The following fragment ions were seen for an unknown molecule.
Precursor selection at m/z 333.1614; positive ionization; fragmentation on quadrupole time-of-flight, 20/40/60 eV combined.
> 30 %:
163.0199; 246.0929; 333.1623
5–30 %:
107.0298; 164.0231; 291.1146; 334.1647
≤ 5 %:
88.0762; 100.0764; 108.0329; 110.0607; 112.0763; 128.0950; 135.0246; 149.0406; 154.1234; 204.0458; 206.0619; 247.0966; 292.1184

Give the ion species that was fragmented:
[M+H]+
Formula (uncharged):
C18H21FN2O3
Enter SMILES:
CC1CN(C(=O)c2cc3cccc(F)c3o2)CC1N1CCOCC1
Record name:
4-[1-(7-fluoro-1-benzofuran-2-carbonyl)-4-methylpyrrolidin-3-yl]morpholine
